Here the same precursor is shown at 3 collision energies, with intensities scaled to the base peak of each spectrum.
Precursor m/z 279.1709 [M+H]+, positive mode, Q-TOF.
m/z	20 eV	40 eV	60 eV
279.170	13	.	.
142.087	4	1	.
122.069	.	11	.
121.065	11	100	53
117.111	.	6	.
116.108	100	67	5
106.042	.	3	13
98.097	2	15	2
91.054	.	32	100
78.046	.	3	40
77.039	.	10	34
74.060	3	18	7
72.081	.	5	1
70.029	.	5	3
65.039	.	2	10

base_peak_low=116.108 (C6H14NO+); base_peak_high=91.054 (C7H7+)
Peak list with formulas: 121.065 C8H9O+; 116.108 C6H14NO+; 106.042 C7H6O+; 98.097 C6H12N+; 91.054 C7H7+; 78.046 C6H6+; 77.039 C6H5+; 74.060 C3H8NO+. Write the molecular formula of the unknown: C15H22N2O3. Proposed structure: CCC1CN(C(=O)NCc2cccc(OC)c2)CCO1. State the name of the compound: 2-ethyl-N-[(3-methoxyphenyl)methyl]morpholine-4-carboxamide.
